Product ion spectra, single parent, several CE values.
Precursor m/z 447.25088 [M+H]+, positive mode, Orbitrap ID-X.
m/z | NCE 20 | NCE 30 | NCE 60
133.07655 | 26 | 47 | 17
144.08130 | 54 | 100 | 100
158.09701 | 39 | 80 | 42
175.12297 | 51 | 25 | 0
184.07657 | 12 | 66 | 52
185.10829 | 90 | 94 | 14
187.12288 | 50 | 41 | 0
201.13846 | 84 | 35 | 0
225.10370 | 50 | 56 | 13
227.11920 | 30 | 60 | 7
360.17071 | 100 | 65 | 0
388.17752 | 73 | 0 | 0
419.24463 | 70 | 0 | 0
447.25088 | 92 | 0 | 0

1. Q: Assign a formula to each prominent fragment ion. 388.17752 C22H22N5O2+; 175.12297 C11H15N2+; 158.09701 C11H12N+; 144.08130 C10H10N+; 133.07655 C8H9N2+
2. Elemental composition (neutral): C25H30N6O2
3. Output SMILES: c12c(cccc1-n1nnc(C(=O)Nc3ccc(C(=O)NC(C)C)cc3C)c1C)CN(C)CC2
